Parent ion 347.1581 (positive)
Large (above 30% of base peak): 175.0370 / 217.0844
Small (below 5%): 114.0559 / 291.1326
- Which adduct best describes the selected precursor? [M+H]+
- exact_mass_neutral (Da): 346.1504
- Formula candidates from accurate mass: C16H21F3N2O3 (+1.1 ppm), C14H18N8O3 (+1.8 ppm), C12H28FN2O4PS (+4.9 ppm), C16H27ClN2O2S (+7.6 ppm), C11H22N8O3S (-7.9 ppm); 65 CHNOPSFCl formulas within 10 ppm
- Identify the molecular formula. C16H21F3N2O3
- Precursor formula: C16H22F3N2O3+
- Which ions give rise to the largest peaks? 217.0844 C11H12F3O+, 175.0370 C8H6F3O+
- In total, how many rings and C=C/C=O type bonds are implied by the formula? 6
- Resolved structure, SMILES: CCC(=O)NCC(=O)NCc1ccc(OC(C)C)cc1C(F)(F)F
- Instrument: Bruker timsTOF Pro 2
- Collision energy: 20 eV
- Collision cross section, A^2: 185.4
